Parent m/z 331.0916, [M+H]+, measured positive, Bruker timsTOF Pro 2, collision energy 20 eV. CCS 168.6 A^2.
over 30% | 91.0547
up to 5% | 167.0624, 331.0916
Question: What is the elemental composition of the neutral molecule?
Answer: C17H15FN2O2S
Question: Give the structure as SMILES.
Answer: Cc1ccc(-c2noc(CS(=O)Cc3ccccc3)n2)cc1F
Question: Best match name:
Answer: 3-(3-fluoro-4-methylphenyl)-5-(phenylmethanesulfinylmethyl)-1,2,4-oxadiazole
